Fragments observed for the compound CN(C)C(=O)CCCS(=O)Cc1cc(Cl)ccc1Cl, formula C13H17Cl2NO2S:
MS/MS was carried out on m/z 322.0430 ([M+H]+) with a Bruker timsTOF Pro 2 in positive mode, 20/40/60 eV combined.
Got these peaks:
72.0447 32
114.0923 100
158.9770 6
Collision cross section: 167.0
